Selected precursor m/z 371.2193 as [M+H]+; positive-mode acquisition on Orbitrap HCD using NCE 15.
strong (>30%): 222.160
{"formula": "C19H26N6O2", "fragments": "222.160 C12H20N3O+", "smiles": "Cc1cn2nc(OCC3CCN(Cc4nc(C(C)C)no4)CC3)ccc2n1"}
